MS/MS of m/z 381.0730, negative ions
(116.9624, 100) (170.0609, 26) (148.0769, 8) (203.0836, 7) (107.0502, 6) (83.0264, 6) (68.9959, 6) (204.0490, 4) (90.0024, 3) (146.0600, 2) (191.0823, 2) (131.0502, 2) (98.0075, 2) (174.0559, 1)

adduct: [M+HCOO]-
neutral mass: 336.0755
formula: C13H15F3N2O3S
smiles: O=C(NCCS(=O)C(F)(F)F)NC1COc2ccccc2C1
instrument: Bruker timsTOF Pro 2
collision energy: 40 eV
ccs: 184.9
